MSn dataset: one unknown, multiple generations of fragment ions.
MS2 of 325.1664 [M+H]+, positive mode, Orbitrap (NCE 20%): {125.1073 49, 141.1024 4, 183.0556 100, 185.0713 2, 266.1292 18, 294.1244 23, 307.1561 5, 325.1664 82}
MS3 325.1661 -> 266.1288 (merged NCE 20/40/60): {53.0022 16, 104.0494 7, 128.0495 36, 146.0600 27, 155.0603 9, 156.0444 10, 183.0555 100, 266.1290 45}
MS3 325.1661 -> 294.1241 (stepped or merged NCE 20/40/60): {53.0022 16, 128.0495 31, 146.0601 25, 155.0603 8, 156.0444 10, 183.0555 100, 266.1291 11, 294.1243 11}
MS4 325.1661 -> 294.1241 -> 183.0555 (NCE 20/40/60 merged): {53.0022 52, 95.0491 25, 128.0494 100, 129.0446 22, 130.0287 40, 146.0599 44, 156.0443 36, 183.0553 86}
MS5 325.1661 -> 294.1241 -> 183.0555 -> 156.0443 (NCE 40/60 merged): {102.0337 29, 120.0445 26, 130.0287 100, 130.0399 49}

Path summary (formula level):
C18H21N4O2+ -(C2H5NO)-> C16H16N3O+
C18H21N4O2+ -(CH5N)-> C17H16N3O2+ -(C6H9NO)-> C11H7N2O+ -(CHN)-> C10H6NO+
Which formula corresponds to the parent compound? C18H20N4O2
Can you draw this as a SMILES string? CNC(=O)C1CCCN(C(=O)c2cncnc2-c2ccccc2)C1
